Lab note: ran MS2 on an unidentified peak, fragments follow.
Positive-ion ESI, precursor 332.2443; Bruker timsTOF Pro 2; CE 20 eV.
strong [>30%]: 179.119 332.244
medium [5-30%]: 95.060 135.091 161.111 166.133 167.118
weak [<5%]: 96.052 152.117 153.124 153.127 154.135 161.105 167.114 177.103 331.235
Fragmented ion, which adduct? [M+H]+. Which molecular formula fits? C18H29N5O. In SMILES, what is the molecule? C1COC(c2cnn(C)c2)C(CNc2cnn(CC(C)C)c2C)C1.
